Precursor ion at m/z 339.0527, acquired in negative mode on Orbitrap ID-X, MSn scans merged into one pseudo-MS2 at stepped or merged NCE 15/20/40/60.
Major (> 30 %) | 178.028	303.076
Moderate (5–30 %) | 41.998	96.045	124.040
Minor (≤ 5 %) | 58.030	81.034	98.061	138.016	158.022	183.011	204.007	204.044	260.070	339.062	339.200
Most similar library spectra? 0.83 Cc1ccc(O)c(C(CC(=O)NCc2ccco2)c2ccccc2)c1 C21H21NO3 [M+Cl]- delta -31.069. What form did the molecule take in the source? [M+Cl]-. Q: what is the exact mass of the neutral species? 304.0835. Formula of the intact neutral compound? C13H12F4N2O2. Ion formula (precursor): C13H12ClF4N2O2-. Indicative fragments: 41.998 = cyanate. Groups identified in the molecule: amide, lactam, benzene ring, trifluoromethyl, aryl fluoride. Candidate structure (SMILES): O=C(Nc1ccc(F)c(C(F)(F)F)c1)C1CCCC(=O)N1.
